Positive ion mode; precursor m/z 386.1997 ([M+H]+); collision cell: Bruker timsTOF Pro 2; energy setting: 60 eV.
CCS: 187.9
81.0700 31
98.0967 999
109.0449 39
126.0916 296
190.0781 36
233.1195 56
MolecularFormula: C20H24FN5O2
Top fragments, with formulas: 233.1195 C12H14FN4+, 190.0781 C10H9FN3+, 126.0916 C7H12NO+, 109.0449 C7H6F+, 98.0967 C6H12N+, 81.0700 C6H9+
IHD? 11
Compound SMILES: O=C1CCCCCN1CC(=O)N1CCn2c(Cc3cccc(F)c3)nnc2C1
What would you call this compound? 1-(2-{3-[(3-fluorophenyl)methyl]-5H,6H,7H,8H-[1,2,4]triazolo[4,3-a]pyrazin-7-yl}-2-oxoethyl)azepan-2-one
